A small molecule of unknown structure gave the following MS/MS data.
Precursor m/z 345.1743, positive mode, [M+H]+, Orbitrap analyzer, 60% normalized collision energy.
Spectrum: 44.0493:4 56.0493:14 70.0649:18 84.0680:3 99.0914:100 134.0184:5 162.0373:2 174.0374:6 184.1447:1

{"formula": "C18H24N4OS", "smiles": "CC(C)NC(=O)N1CCN(Cc2nc(-c3ccccc3)cs2)CC1"}
